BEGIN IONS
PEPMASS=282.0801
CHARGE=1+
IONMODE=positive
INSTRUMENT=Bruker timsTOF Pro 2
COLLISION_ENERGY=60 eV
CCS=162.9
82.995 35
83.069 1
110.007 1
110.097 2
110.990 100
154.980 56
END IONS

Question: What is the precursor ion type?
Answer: [M+H]+
Question: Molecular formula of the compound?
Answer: C13H15NO4S
Question: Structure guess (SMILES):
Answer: O=C(O)c1ccc(C(=O)N2CCOC3CCCC32)s1
Question: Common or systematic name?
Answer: 5-{octahydrocyclopenta[b][1,4]oxazine-4-carbonyl}thiophene-2-carboxylic acid
